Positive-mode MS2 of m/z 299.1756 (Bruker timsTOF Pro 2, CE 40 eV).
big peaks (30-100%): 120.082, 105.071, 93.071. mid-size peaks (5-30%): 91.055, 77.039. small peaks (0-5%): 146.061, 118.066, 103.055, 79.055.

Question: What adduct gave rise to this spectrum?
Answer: [M+H]+
Question: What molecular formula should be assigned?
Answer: C18H22N2O2
Question: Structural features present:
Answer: methoxy, urea, benzene ring
Question: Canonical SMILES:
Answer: COCc1ccccc1CNC(=O)NCc1cccc(C)c1
